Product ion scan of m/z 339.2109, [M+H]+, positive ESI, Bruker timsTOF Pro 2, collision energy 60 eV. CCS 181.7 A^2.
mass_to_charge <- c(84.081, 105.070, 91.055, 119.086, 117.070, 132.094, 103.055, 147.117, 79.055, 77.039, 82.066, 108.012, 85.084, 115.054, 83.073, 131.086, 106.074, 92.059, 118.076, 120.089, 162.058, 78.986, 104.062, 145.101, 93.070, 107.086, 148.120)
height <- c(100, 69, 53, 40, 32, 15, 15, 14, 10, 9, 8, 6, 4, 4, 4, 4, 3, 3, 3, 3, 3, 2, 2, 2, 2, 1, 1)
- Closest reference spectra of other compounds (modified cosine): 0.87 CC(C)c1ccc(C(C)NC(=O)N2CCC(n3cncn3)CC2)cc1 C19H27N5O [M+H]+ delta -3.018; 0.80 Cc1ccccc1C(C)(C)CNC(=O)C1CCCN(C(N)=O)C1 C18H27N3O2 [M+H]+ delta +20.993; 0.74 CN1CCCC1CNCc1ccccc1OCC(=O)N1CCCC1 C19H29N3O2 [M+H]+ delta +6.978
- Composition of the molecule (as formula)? C18H30N2O2S
- Parent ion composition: C18H31N2O2S+
- Name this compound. 1-methanesulfonyl-N-methyl-N-{2-[4-(propan-2-yl)phenyl]ethyl}piperidin-4-amine
- Structure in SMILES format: CC(C)c1ccc(CCN(C)C2CCN(S(C)(=O)=O)CC2)cc1
